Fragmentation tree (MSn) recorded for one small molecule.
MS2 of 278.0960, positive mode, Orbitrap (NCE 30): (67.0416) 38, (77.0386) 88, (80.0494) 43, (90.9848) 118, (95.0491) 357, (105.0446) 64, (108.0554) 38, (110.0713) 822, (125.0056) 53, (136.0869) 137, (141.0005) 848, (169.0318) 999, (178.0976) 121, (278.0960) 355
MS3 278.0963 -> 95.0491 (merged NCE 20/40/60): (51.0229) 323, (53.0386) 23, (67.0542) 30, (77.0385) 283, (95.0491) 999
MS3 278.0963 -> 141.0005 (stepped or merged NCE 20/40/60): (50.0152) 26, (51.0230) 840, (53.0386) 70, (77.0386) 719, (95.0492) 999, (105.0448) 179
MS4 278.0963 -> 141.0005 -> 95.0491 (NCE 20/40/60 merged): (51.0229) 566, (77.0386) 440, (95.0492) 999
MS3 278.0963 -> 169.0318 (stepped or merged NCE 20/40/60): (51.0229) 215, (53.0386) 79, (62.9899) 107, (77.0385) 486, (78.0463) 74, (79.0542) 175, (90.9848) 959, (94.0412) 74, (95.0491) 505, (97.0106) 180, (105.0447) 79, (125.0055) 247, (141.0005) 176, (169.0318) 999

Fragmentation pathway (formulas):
C13H16N3O2S+ -(C7H11N3)-> C6H5O2S+
C13H16N3O2S+ -(C5H7N3)-> C8H9O2S+
{"adduct": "[M+H]+", "formula": "C13H15N3O2S", "smiles": "O=S(=O)(CCn1cc(C2CC2)nn1)c1ccccc1", "name": "1-[2-(benzenesulfonyl)ethyl]-4-cyclopropyl-1H-1,2,3-triazole"}
